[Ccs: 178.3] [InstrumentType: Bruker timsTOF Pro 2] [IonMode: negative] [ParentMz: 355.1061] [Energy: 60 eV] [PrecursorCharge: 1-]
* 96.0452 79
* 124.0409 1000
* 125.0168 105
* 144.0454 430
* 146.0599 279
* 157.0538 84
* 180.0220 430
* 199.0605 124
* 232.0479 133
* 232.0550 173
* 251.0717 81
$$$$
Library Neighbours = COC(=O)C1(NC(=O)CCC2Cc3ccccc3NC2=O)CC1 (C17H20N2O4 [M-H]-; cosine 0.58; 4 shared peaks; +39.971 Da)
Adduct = [M+HCOO]-
Formula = C15H19ClN2O3
Fragments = 232.0550 C13H11ClNO-, 180.0220 C9H7ClNO-, 146.0599 C9H8NO-, 144.0454 C9H6NO-, 124.0409 C6H6NO2-
Smiles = Cc1c(Cl)cccc1C(=O)N1CCCC(O)(CC(N)=O)C1
